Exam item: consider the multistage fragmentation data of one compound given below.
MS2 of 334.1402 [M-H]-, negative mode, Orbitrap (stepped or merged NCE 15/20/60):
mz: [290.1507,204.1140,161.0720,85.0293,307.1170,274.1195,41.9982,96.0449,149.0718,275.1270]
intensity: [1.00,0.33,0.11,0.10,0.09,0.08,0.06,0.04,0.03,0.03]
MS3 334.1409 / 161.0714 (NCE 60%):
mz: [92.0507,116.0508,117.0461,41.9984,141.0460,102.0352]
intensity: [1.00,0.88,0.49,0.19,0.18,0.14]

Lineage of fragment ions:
C16H20N3O5-, minus C7H11NO4 gives C9H9N2O-
formula	C16H21N3O5
smiles	COC(C)(C(=O)O)C(=O)N1CCN(c2ccc(C(N)=O)cc2)CC1
